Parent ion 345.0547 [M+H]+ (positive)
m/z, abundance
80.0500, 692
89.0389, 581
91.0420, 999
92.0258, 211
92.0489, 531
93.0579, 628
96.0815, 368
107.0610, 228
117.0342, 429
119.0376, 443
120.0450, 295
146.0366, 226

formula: C16H12N2O5S
name: 3-(2-oxo-2H-chromene-6-sulfonamido)benzamide
smiles: NC(=O)c1cccc(NS(=O)(=O)c2ccc3oc(=O)ccc3c2)c1
instrument: Bruker timsTOF Pro 2
collision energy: 60 eV
ccs: 186.7
